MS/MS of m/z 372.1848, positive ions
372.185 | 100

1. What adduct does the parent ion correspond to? [M+H]+
2. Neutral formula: C19H25N5OS
3. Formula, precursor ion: C19H26N5OS+
4. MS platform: Orbitrap ID-X
5. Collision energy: 20% (normalized)
